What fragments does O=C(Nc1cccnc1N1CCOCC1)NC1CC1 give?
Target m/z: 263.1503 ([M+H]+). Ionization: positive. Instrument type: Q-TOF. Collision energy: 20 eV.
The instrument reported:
m/z	Abund	label
136.088	2.2	C7H10N3+
162.067	6.7	C8H8N3O+
180.114	100.0	C9H14N3O+
206.093	85.7	C10H12N3O2+
263.151	50.4	C13H19N4O2+
